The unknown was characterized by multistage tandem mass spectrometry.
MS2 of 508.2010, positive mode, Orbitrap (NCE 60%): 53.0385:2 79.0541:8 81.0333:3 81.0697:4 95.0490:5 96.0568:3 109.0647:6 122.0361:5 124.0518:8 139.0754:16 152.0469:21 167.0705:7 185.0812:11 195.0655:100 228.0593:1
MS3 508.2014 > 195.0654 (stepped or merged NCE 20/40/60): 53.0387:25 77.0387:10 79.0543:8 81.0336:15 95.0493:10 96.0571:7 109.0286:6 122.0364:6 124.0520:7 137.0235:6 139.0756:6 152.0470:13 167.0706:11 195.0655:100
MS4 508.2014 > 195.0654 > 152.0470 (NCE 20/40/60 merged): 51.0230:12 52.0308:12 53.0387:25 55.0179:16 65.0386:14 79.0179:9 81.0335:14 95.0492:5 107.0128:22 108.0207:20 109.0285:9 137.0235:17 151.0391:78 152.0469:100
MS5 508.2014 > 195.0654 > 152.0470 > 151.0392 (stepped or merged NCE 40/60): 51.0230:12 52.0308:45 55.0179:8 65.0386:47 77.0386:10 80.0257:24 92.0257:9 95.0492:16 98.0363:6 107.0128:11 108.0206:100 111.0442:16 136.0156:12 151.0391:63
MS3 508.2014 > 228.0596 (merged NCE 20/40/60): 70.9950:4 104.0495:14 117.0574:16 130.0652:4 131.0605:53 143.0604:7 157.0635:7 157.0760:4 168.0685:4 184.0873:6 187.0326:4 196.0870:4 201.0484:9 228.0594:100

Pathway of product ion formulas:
C26H30N5O4S+ -(C16H19N5S)-> C10H11O4+ -(C2H3O)-> C8H8O3+ -(H)-> C8H7O3+
C26H30N5O4S+ -(C14H20N2O4)-> C12H10N3S+
- Which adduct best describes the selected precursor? [M+H]+
- Neutral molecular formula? C26H29N5O4S
- Structural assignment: COc1cc(C(=O)Nc2ccccc2-c2cn3c(CN4CCNCC4)csc3n2)cc(OC)c1OC
